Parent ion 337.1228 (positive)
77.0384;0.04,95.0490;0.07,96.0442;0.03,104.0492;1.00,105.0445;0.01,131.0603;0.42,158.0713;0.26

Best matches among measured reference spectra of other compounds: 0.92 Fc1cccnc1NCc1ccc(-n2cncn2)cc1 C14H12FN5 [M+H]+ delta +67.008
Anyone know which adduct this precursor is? [M+H]+
Mass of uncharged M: 336.1157
Formulas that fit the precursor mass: C8H20Cl2F2N8 (-0.2 ppm), C17H16N6S (-0.6 ppm), C15H23Cl2FN2O (-4.8 ppm); 37 CHNOPSFCl formulas within 5 ppm
Elemental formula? C17H16N6S
How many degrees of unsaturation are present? 13
Resolved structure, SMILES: CCc1cc2c(NCc3ccc(-n4cncn4)cc3)ncnc2s1
Which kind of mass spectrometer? Orbitrap ID-X
Energy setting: NCE 60
